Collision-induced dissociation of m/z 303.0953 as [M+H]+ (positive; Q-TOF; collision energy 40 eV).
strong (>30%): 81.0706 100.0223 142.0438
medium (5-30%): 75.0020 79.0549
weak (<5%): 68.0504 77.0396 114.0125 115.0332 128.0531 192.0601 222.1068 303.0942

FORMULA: C11H18N4O2S2
SMILES: NS(=O)(=O)CC1CCC(Nc2nc(C3CC3)ns2)C1
NAME: rac-[(1R,3S)-3-[(3-cyclopropyl-1,2,4-thiadiazol-5-yl)amino]cyclopentyl]methanesulfonamide
